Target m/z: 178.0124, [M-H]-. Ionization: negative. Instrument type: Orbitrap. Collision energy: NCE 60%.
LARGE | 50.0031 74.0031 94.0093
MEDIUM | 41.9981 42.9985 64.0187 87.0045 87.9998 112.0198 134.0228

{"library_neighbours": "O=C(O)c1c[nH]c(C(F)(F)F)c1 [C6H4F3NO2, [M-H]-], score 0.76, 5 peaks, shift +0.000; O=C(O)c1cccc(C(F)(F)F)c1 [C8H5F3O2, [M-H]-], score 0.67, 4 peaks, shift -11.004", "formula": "C6H4F3NO2", "fragments": "134.0228 C5H3F3N-; 94.0093 C5HFN-; 74.0031 C5N-", "name": "5-(Trifluoromethyl)-1H-pyrrole-2-carboxylic acid", "smiles": "O=C(O)c1ccc(C(F)(F)F)[nH]1"}
